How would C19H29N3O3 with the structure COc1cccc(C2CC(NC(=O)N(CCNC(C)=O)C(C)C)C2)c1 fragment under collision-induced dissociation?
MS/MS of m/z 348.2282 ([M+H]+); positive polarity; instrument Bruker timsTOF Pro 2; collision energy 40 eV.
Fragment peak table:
Tall:
86.060
Medium:
129.103, 145.134, 128.108
Short:
87.056, 161.098
